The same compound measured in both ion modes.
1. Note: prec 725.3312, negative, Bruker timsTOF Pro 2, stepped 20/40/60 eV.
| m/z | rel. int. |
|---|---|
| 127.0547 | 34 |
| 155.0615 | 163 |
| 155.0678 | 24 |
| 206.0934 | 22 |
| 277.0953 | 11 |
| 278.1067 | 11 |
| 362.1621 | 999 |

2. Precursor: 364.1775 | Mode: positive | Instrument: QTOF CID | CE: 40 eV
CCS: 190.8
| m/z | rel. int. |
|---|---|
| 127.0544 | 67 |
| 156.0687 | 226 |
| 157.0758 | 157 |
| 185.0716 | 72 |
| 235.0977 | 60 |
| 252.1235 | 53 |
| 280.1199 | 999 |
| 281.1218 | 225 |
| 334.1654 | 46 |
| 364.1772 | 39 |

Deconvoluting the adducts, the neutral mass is 363.1692 from 725.3312 as [2M-H]-, 363.1702 from 364.1775 as [M+H]+.
{"formula": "C20H21N5O2", "fragments": "from the [2M-H]- precursor, 362.1621 C20H20N5O2-, 155.0615 C10H7N2-", "smiles": "C1COCCC1n1ncc(NC(=O)c2cnnc(-c3ccccc3)c2)c1C"}
